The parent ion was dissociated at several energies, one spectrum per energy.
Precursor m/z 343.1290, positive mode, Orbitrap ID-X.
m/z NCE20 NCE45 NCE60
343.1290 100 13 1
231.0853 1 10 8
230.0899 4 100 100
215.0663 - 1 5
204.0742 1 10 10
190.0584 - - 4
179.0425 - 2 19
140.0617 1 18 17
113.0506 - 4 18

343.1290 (C14H15F4N6+) rules the low-energy spectrum, and 230.0899 (C10H11F3N3+) rules the high-energy one.
{"adduct": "[M+H]+", "fragments": "231.0853 C9H10F3N4+; 230.0899 C10H11F3N3+; 140.0617 C6H7FN3+", "formula": "C14H14F4N6", "smiles": "n1cncc(F)c1N1CCN(c2nc(C)cc(C(F)(F)F)n2)CC1"}
